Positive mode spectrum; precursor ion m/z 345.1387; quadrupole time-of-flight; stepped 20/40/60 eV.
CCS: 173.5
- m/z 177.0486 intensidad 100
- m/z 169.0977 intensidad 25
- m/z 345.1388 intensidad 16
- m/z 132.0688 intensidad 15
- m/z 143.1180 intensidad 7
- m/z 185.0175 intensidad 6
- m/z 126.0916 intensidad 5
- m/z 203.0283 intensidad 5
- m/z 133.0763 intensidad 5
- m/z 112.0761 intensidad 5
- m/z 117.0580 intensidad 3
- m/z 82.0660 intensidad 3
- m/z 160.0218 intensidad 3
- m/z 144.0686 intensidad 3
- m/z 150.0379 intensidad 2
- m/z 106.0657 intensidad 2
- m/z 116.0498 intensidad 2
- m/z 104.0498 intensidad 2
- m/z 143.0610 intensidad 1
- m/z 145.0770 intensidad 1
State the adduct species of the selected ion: [M+H]+. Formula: C17H20N4O2S. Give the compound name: 3-[2-(1-methyl-5-oxopyrrolidin-3-yl)ethyl]-1-(3-phenyl-1,2-thiazol-4-yl)urea. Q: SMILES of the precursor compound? CN1CC(CCNC(=O)Nc2csnc2-c2ccccc2)CC1=O.
